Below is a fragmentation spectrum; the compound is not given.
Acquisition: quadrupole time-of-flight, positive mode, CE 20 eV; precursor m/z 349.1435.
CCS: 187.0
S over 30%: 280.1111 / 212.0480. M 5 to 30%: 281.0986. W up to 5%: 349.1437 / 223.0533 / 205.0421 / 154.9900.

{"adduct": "[M+H]+", "formula": "C17H21ClN4O2", "smiles": "CC(Cn1cncn1)NC(=O)c1cc(Cl)ccc1OC1CCCC1"}
